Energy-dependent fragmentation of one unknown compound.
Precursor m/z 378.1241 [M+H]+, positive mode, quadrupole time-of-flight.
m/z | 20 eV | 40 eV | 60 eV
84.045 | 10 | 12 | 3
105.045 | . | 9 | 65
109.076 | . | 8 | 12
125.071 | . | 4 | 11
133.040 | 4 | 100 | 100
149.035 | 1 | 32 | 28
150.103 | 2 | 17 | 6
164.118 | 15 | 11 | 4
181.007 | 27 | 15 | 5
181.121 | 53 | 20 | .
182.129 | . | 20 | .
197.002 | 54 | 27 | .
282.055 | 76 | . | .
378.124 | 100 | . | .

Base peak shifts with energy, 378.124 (C16H20N5O4S+) first, then 133.040 (C7H5N2O+) at the top of the ramp.
fragments	282.055 C11H12N3O4S+, 197.002 C7H5N2O3S+, 182.129 C9H16N3O+, 181.007 C7H5N2O2S+, 164.118 C9H14N3+, 150.103 C8H12N3+, 133.040 C7H5N2O+, 125.071 C6H9N2O+
formula	C16H19N5O4S
smiles	CCn1cc(C2OCCC2NS(=O)(=O)c2ccc3[nH]c(=O)[nH]c3c2)cn1
